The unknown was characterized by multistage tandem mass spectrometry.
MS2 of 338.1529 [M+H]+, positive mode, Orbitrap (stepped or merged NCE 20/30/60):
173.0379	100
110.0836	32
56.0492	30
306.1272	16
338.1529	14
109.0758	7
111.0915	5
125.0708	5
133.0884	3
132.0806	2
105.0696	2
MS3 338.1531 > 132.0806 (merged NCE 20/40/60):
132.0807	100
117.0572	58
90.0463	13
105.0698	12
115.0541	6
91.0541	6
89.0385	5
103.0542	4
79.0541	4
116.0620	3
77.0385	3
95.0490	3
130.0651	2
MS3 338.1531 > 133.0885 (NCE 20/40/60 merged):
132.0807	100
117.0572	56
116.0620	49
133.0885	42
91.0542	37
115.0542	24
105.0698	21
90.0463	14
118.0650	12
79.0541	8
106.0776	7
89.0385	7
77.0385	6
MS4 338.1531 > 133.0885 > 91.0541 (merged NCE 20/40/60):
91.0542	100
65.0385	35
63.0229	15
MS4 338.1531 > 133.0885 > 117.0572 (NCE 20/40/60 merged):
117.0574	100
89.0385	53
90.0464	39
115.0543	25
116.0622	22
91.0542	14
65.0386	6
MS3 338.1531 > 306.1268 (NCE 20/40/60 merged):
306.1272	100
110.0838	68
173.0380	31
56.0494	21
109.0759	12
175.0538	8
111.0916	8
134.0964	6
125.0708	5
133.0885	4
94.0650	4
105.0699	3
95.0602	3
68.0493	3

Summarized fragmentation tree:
C16H24N3O3S+ -(C7H14N2O3S)-> C9H10N+
C16H24N3O3S+ -(C7H13N2O3S)-> C9H11N+ -(C2H4N)-> C7H7+
C16H24N3O3S+ -(C7H13N2O3S)-> C9H11N+ -(CH4)-> C8H7N+
C16H24N3O3S+ -(CH4O)-> C15H20N3O2S+
1. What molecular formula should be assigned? C16H23N3O3S
2. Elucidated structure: COC(CNS(=O)(=O)c1c(C)nn(C)c1C)c1ccccc1C
